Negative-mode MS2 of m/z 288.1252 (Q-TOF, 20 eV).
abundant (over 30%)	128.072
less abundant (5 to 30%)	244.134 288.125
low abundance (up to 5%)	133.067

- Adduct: [M-H-H2O]-
- Exact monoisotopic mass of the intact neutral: 307.1420
- Give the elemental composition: C16H21NO5
- Note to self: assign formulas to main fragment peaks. 244.134 C15H18NO2-, 128.072 C6H10NO2-
- Name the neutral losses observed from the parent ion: CO2 (carbon dioxide) to 244.134
- SMILES: COc1ccccc1OCCC(=O)N1CCCC(C(=O)O)C1
